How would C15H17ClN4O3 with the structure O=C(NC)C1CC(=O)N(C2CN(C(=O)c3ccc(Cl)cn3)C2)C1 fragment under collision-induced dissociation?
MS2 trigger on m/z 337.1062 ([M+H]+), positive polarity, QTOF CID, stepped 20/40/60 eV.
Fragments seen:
111.995:100 (C5H3ClN+),195.033:60 (C9H8ClN2O+),139.990:59 (C6H3ClNO+),337.107:56 (C15H18ClN4O3+),181.098:43 (C9H13N2O2+),126.055:38 (C6H8NO2+),155.082:17 (C7H11N2O2+),169.017:14 (C7H6ClN2O+),169.098:10 (C8H13N2O2+),96.081:9 (C6H10N+),199.108:6,76.019:5 (C5H2N+),140.071:5 (C7H10NO2+),124.076:4 (C7H10NO+),98.061:4 (C5H8NO+),130.006:4,152.071:4 (C8H10NO2+),122.060:4 (C7H8NO+),319.096:3 (C15H16ClN4O2+),194.049:3 (C9H9ClN3+)
